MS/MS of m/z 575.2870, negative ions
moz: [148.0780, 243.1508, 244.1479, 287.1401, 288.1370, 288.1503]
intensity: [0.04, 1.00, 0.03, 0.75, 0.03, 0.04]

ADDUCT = [2M-H]-
FORMULA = C16H20N2O3
PRECURSOR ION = C32H39N4O6-
GROUPS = carboxylic acid; amide; pyridine
SMILES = Cc1nc(C(=O)N(C)CC2CC=CCC2)ccc1C(=O)O
NAME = 6-{[(cyclohex-3-en-1-yl)methyl](methyl)carbamoyl}-2-methylpyridine-3-carboxylic acid
INSTRUMENT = Bruker timsTOF Pro 2
COLLISION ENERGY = 20/40/60 eV combined
CCS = 241.5
